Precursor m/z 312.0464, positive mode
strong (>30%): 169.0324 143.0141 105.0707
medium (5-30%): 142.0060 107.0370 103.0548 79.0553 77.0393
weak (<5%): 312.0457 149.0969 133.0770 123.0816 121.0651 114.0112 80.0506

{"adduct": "[M+H]+", "candidate_formulas": "C15H9F4NS (-0.2 ppm), C14H14ClNO3S (+2.7 ppm), C12H5N7O4 (-3.8 ppm), C11H12ClF2NO5 (+6.2 ppm); 75 CHNOPSFCl formulas within 10 ppm", "formula": "C14H14ClNO3S", "precursor_ion": "C14H15ClNO3S+", "diagnostic_ions": "77.0393 = phenyl", "smiles": "Cc1ccc(S(=O)(=O)Nc2c(O)cccc2Cl)cc1C", "instrument": "Bruker timsTOF Pro 2", "collision_energy": "20/40/60 eV combined", "ccs": "169.8"}
